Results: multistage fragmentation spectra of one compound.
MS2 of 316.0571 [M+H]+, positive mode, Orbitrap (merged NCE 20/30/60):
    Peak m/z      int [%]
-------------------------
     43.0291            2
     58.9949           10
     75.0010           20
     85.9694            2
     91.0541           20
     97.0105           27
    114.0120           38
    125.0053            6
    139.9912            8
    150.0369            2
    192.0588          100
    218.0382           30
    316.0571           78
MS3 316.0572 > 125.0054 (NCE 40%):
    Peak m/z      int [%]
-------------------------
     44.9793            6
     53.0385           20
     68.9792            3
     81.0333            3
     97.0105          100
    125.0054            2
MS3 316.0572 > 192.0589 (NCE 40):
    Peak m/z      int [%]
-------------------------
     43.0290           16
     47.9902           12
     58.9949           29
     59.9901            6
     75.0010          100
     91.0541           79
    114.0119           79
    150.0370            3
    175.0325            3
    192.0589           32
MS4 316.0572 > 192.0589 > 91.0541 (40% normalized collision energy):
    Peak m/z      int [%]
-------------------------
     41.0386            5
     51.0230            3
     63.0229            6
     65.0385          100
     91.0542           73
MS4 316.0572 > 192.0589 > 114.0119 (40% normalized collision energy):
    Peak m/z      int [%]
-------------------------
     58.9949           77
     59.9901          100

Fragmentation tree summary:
C15H14N3OS2+ -(C9H9N3S)-> C6H5OS+
C15H14N3OS2+ -(C6H4OS)-> C9H10N3S+ -(C2H3N3S)-> C7H7+
C15H14N3OS2+ -(C6H4OS)-> C9H10N3S+ -(C6H6)-> C3H4N3S+
- what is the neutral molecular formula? C15H13N3OS2
- Any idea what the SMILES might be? O=C(Cc1cccs1)Nc1nnc(Cc2ccccc2)s1
